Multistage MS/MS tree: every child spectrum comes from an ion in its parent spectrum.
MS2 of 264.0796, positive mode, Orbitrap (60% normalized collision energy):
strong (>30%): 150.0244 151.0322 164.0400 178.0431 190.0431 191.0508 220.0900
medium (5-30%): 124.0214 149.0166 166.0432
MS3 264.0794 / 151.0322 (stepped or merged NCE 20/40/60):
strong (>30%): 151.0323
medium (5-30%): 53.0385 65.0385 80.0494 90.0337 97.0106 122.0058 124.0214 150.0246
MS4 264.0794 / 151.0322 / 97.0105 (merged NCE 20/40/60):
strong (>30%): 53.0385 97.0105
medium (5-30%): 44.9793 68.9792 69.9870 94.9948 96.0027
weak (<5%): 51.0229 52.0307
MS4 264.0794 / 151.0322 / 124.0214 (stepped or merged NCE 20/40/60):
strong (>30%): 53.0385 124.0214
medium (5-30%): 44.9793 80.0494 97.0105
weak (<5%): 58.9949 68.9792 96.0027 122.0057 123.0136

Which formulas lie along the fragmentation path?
C12H14N3O2S+, minus C5H7NO2 gives C7H7N2S+, minus C2H2N2 gives C5H5S+
C12H14N3O2S+, minus C5H7NO2 gives C7H7N2S+, minus CHN gives C6H6NS+
Question: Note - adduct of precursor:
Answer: [M+H]+
Question: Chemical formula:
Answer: C12H13N3O2S
Question: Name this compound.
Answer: 1-{6-methylthieno[2,3-d]pyrimidin-4-yl}pyrrolidine-2-carboxylic acid
Question: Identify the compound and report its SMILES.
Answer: n1cnc(N2CCCC2C(=O)O)c2cc(C)sc12
